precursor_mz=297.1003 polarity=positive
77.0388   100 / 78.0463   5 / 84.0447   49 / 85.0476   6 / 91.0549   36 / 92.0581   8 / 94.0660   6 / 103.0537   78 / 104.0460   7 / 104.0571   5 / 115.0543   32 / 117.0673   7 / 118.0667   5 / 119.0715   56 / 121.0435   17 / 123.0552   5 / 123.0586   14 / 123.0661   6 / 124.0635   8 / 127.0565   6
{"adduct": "[M+H]+", "candidate_formulas": "C9H14F2N4O5 (-0.7 ppm), C14H17ClN2O3 (+0.9 ppm), C7H17ClN8OS (-1.5 ppm), C12H16N4O3S (-4.3 ppm), C13H14F2N4S (+7.8 ppm); 41 CHNOPSFCl formulas within 10 ppm", "formula": "C14H17ClN2O3", "diagnostic_ions": "91.0549 = benzyl/tropylium, 77.0388 = phenyl", "groups": "amide; lactam; methoxy; benzene ring; aryl chloride", "smiles": "c1cc(Cl)cc(C(CNC(=O)C2CCC(=O)N2)OC)c1", "instrument": "Bruker timsTOF Pro 2", "collision_energy": "60 eV", "ccs": "167.6"}
